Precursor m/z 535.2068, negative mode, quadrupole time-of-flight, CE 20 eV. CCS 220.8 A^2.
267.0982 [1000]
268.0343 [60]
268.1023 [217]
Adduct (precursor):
[2M-H]-
Formula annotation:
C12H16N2O5
